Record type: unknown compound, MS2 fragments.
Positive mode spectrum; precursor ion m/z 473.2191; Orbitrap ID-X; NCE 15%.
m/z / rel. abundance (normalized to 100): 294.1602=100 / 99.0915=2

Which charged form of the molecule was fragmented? [M+H]+. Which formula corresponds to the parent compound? C27H28N4O4. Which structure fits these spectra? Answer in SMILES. COc1ccc(NC(=O)N2CCN(Cc3nc4cc(-c5ccccc5)ccc4o3)CC2)c(OC)c1. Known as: N-(2,4-dimethoxyphenyl)-4-[(5-phenyl-1,3-benzoxazol-2-yl)methyl]piperazine-1-carboxamide.
